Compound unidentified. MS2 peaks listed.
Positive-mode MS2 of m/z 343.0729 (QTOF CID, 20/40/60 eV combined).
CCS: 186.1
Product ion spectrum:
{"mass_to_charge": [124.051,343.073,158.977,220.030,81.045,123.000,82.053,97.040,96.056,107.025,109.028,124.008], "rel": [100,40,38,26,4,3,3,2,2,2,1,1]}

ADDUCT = [M+H]+
NEUTRAL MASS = 342.0650
PRECURSOR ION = C14H17Cl2N4O2+
FRAGMENTS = 220.030 C9H12Cl2NO+, 158.977 C7H5Cl2+, 124.051 C5H6N3O+, 123.000 C7H4Cl+, 81.045 C4H5N2+
FORMULA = C14H16Cl2N4O2
RDBE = 8
GROUPS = alcohol; urea; benzene ring; pyrazole; aryl chloride
SMILES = Cn1cc(NC(=O)N(CCO)Cc2ccc(Cl)c(Cl)c2)cn1
NAME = 1-[(3,4-dichlorophenyl)methyl]-1-(2-hydroxyethyl)-3-(1-methyl-1H-pyrazol-4-yl)urea
